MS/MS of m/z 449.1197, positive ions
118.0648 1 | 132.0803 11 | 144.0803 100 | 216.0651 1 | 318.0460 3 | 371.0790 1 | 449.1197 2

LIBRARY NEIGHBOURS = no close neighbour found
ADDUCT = [M+H]+
NEUTRAL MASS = 448.1127
FORMULA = C21H24N2O5S2
PRECURSOR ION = C21H25N2O5S2+
FRAGMENTS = 318.0460 C12H16NO5S2+, 144.0803 C10H10N+, 132.0803 C9H10N+
SMILES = COc1ccc(S(=O)(=O)C2CS(=O)(=O)CC2NCCc2c[nH]c3ccccc23)cc1
INSTRUMENT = Orbitrap ID-X
COLLISION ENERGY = NCE 20%
